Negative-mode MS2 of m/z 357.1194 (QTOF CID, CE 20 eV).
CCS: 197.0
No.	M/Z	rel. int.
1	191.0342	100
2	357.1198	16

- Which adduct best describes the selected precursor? [M-H]-
- Formula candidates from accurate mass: C18H19FN4OS (+0.9 ppm), C11H23ClN4O7 (+3.2 ppm), C16H24FN2O2PS (-3.7 ppm), C12H21ClF6N2O (+5.6 ppm); 89 CHNOPSFCl formulas within 10 ppm
- What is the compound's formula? C18H19FN4OS
- Write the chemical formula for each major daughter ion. 191.0342 C11H8FS-
- Give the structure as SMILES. Fc1ccc(-c2cc(C(=O)NCc3nn(CC)nc3C)sc2C)cc1
